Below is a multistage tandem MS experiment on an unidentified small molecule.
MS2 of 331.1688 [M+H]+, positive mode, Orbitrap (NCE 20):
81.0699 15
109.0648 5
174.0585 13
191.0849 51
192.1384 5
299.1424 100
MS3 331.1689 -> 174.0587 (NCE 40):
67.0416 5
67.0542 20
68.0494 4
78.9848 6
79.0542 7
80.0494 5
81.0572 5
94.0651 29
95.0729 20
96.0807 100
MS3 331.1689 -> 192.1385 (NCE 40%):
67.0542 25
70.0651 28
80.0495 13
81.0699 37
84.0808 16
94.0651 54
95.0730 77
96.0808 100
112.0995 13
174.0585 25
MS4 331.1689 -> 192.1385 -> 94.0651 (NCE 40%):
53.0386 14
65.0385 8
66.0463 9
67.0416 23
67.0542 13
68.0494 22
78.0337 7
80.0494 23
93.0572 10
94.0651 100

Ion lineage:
C15H27N2O4S+ -(C8H15NO2)-> C7H12NO2S+
C15H27N2O4S+ -(C3H9NO3S)-> C12H18NO+ -(C6H10O)-> C6H8N+
Which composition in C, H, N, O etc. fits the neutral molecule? C15H26N2O4S. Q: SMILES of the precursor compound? COC1(CNC(=O)C2CC=CCC2)CCN(S(C)(=O)=O)CC1.
